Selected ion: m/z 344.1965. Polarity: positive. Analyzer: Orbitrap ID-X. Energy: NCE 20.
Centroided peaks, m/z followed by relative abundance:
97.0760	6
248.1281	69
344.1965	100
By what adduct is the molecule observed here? [M+H]+
Which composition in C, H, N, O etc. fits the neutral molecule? C19H25N3O3
Write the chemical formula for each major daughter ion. 248.1281 C14H18NO3+, 97.0760 C5H9N2+
Candidate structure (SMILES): COC(=O)C1=C(C)NC2=C(C(=O)CC(C)(C)C2)C1c1cnn(C)c1C
Best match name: methyl 4-(1,5-dimethyl-1H-pyrazol-4-yl)-2,7,7-trimethyl-5-oxo-1,4,5,6,7,8-hexahydro-3-quinolinecarboxylate
